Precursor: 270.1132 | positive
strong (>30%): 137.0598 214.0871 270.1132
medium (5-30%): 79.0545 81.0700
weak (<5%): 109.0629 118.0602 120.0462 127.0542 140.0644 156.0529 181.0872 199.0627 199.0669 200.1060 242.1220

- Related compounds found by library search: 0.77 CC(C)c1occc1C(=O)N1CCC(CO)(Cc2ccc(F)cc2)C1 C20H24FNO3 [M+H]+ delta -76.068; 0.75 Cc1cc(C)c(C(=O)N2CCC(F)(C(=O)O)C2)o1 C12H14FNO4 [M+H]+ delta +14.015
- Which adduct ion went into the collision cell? [M+H-CH3OH]+
- What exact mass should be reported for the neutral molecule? 301.1314
- Formula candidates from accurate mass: C8H21FN5O4P (+2.1 ppm), C17H19NO4 (+2.4 ppm), C9H23N3O6S (+4.6 ppm), C12H20ClN5O2 (+5.3 ppm), C17H20ClN3 (-8.1 ppm); 31 CHNOPSFCl formulas within 10 ppm
- Anyone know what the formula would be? C17H19NO4
- Formula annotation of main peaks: 214.0871 C13H12NO2+; 137.0598 C8H9O2+; 81.0700 C6H9+; 79.0545 C6H7+
- List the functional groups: ester; amide; methoxy; benzene ring; furan
- SMILES: c1cccc(N(C)C(=O)c2cc(C)c(CC)o2)c1C(=O)OC
- What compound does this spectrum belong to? methyl 2-(N-methyl-5-ethyl-4-methylfuran-2-amido)benzoate
- Instrument: Bruker timsTOF Pro 2
- Energy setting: 20/40/60 eV combined
- CCS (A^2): 159.4
